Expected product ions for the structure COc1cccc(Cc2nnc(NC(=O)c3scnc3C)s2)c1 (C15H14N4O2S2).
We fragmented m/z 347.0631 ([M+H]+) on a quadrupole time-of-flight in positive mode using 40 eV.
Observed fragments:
73.0106 [9]
100.0220 [100] C4H6NS+
102.0180 [6]
121.0654 [14] C8H9O+
126.0017 [4] C5H4NOS+
139.9919 [3] C4H2N3OS+
147.0683 [3]
248.0492 [23] C11H10N3O2S+
320.0519 [5]
